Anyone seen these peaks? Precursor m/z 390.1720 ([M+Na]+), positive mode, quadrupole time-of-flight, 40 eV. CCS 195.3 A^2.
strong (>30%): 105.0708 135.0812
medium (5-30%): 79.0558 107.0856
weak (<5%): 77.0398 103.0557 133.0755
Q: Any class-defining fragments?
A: 77.0398 = phenyl
Q: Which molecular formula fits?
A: C19H29NO4S
Q: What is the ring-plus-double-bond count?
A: 6
Q: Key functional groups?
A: amide, sulfone, methoxy, benzene ring
Q: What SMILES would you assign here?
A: COc1ccc(C)cc1CS(=O)(=O)CC(=O)N(C)C1CCCCC1C
Q: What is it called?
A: 2-[(2-methoxy-5-methylphenyl)methanesulfonyl]-N-methyl-N-(2-methylcyclohexyl)acetamide
